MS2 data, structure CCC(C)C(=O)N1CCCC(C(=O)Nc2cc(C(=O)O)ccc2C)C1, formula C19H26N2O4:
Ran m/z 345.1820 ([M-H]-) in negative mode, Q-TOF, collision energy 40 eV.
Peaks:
83.0507	65	C5H7O-
98.0618	46	C5H8NO-
101.0608	26
106.0661	379	C7H8N-
110.0610	100	C6H8NO-
126.0932	146	C7H12NO-
199.1259	38	C13H15N2-
217.1347	999	C13H17N2O-
